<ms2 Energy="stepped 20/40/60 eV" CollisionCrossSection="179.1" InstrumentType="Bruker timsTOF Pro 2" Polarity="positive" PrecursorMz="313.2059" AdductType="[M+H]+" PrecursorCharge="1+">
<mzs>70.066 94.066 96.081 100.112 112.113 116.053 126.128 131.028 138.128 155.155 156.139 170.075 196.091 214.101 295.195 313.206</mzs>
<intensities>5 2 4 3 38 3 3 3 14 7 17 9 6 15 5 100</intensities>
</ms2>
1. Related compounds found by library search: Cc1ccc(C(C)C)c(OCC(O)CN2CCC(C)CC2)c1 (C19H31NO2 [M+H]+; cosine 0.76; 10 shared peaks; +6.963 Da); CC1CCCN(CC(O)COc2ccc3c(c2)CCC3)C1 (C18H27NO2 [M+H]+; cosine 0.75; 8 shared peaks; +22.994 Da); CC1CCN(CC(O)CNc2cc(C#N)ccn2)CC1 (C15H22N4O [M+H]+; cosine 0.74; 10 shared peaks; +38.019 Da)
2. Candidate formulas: C15H28N4OS (+0.8 ppm), C10H23F3N8 (-3.7 ppm), C12H26F2N4O3 (+4.2 ppm), C20H25FN2 (-5.0 ppm), C11H28N4O6 (-7.2 ppm); 13 CHNOPSFCl formulas within 10 ppm
3. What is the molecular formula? C15H28N4OS
4. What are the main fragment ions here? 214.101 C9H16N3OS+; 170.075 C7H12N3S+; 156.139 C9H18NO+; 138.128 C9H16N+; 112.113 C7H14N+
5. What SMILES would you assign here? C1CN(CC(O)CNc2nc(C(C)(C)C)ns2)CCC1C
